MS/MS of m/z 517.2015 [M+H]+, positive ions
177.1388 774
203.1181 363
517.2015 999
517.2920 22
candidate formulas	C27H28N6O3S (-0.3 ppm), C29H31F3O3S (-0.7 ppm), C35H24N4O (-1.5 ppm), C35H29FOS (+3.7 ppm); 199 CHNOPSFCl formulas within 5 ppm
formula	C27H28N6O3S
fragments	203.1181 C12H15N2O+, 177.1388 C11H17N2+
name	bpr1j-097
smiles	CN1CCN(c2ccc(C(=O)Nc3cc(-c4cccc(NS(=O)(=O)c5ccccc5)c4)[nH]n3)cc2)CC1
instrument	Orbitrap ID-X
collision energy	NCE 20%
